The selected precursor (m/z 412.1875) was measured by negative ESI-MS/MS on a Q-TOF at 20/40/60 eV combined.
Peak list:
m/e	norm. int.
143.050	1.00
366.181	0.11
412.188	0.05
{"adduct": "[M+HCOO]-", "formula": "C21H25N3O3", "precursor_ion": "C22H26N3O5-", "fragments": "366.181 C21H24N3O3-; 143.050 C10H7O-", "neutral_losses": "CH2O2 (formic acid from the adduct) to 366.181", "rdbe": "11", "smiles": "CC(C)(C)n1cc(C(=O)NCC(O)COc2cccc3ccccc23)cn1"}
